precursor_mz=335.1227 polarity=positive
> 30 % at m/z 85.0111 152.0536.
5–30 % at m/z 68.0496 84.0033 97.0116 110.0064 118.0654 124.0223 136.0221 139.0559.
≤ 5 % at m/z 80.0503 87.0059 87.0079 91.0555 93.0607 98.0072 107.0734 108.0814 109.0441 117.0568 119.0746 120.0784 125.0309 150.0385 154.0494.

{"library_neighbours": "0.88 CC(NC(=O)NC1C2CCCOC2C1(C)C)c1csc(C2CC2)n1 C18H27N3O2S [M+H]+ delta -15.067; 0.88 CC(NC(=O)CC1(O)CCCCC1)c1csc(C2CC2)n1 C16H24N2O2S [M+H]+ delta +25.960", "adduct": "[M+H]+", "neutral_mass": "334.1151", "formula": "C17H19FN2O2S", "fragments": "139.0559 C8H8FO+; 118.0654 C8H8N+; 110.0064 C5H4NS+; 68.0496 C4H6N+", "diagnostic_ions": "109.0441 = fluorobenzyl", "smiles": "COC(=O)C(NC(C)c1csc(C2CC2)n1)c1ccc(F)cc1", "instrument": "Bruker timsTOF Pro 2", "collision_energy": "60 eV", "ccs": "177.4"}
